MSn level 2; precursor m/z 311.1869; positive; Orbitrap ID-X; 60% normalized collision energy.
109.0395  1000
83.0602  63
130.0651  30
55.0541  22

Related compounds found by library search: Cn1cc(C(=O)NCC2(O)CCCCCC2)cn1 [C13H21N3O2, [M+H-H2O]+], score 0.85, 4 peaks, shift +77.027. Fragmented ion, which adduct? [M+H]+. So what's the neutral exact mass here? 310.1794. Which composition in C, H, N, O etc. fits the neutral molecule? C18H22N4O. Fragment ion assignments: 130.0651 C9H8N+, 109.0395 C5H5N2O+, 83.0602 C4H7N2+. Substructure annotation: amide; secondary amine; benzene ring; pyrazole. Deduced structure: Cn1cc(C(=O)Nc2ccc(C3CC3NCC3CC3)cc2)cn1.
